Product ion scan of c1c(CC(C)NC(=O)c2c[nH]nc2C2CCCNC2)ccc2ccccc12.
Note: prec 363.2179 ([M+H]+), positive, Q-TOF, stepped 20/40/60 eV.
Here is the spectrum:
m/z (Th);Int.;Ion
106.066;4;C7H8N+
115.055;2;
121.077;4;C7H9N2+
122.073;3;C6H8N3+
128.063;2;C10H8+
133.077;24;C8H9N2+
141.070;29;C11H9+
149.072;9;C8H9N2O+
150.067;7;C7H8N3O+
150.103;7;C8H12N3+
160.088;6;C9H10N3+
161.072;9;C9H9N2O+
169.102;14;C13H13+
178.098;74;C9H12N3O+
186.129;2;C13H16N+
363.219;100;C22H27N4O+
CCS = 182.7
